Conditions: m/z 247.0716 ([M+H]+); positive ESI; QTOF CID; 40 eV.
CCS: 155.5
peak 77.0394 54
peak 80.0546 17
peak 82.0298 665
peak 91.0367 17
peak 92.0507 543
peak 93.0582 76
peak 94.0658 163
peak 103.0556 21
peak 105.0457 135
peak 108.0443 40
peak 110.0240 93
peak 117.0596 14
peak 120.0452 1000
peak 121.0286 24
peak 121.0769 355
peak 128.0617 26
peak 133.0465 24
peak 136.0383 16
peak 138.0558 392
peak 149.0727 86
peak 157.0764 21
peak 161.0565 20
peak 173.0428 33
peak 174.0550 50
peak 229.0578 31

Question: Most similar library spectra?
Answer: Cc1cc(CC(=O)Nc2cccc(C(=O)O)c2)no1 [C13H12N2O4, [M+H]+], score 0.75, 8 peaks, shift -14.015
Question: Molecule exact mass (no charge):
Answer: 246.0641
Question: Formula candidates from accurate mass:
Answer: C12H10N2O4 (+1.1 ppm), C10H12F2N2OS (+2.0 ppm), C8H14F3O3P (+4.3 ppm), C13H11FN2S (+6.6 ppm); 26 CHNOPSFCl formulas within 10 ppm
Question: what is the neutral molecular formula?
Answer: C12H10N2O4
Question: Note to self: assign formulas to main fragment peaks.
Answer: 120.0452 C7H6NO+, 92.0507 C6H6N+, 82.0298 C4H4NO+
Question: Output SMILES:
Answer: c1cc(C(=O)O)ccc1NC(=O)Cc1ccon1
